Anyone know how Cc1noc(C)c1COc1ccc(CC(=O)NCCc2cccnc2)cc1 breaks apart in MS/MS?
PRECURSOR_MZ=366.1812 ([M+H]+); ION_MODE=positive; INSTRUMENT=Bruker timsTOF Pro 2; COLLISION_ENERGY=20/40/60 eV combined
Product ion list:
strong (>30%): 110.0604 257.1295 366.1819
medium (5-30%): 93.0578 106.0655 107.0498
weak (<5%): 68.0497 123.0920
Collision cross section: 177.5
